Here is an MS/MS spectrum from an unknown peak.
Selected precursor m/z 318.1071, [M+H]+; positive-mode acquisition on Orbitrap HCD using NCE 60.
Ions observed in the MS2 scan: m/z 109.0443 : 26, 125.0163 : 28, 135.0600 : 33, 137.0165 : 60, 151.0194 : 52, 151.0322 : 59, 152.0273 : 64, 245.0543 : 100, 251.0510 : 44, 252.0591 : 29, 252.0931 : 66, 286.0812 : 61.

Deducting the [M+H]+ adduct from the precursor gives 318.1071 - 1.0073 = 317.0998 Da.
Formula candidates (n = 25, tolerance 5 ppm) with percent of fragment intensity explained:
C16H16FN3OS 0.0 ppm, 100%
C15H18ClF2NO2 +1.3 ppm, 89%
C13H17F2N3O2S -3.6 ppm, 84%
Of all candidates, C16H16FN3OS explains the product ions best (0.0 ppm, RDBE 10).
MS2 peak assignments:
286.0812 C15H13FN3S+, loss of methanol (CH4O)
252.0591 C14H10N3S+, loss of C2H7FO
152.0273 C6H6N3S+, loss of C10H11FO
151.0194 C6H5N3S+, loss of C10H12FO
137.0165 C6H5N2S+, loss of C10H12FNO
135.0600 C9H8F+, loss of C7H9N3OS
109.0443 C7H6F+, loss of C9H11N3OS; fluorobenzyl
Parts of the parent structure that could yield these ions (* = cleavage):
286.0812 *C(C)(CNc1nc2cnccc2s1)c1ccccc1F
152.0273 *Nc1nc2cnccc2s1
151.0194 *Nc1nc2cnccc2s1
137.0165 *c1nc2cnccc2s1
Final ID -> COC(C)(CNc1nc2cnccc2s1)c1ccccc1F | C16H16FN3OS
